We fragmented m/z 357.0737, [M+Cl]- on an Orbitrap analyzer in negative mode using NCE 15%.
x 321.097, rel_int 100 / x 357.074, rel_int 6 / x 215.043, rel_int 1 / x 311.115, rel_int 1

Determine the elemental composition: C15H13F3N4O. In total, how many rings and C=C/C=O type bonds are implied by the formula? 10. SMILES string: C(=O)(NC1CN(c2ccccn2)C1)c1ccc(C(F)(F)F)nc1. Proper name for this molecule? N-[1-(pyridin-2-yl)azetidin-3-yl]-6-(trifluoromethyl)pyridine-3-carboxamide.
